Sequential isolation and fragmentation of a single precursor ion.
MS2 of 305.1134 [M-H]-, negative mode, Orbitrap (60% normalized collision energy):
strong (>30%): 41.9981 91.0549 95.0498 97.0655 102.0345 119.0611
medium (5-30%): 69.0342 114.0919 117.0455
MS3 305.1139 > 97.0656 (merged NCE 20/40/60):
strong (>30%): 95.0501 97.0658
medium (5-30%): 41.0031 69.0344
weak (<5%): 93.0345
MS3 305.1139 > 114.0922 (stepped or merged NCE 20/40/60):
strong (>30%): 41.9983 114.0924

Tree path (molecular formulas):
C15H17N2O5- -(C9H8N2O4)-> C6H9O-
C15H17N2O5- -(C9H5NO4)-> C6H12NO-
1. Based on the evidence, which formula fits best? C15H18N2O5
2. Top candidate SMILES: O=C(O)CCCCCC(=O)NN=Cc1ccccc1C(=O)O
3. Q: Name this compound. IDE1
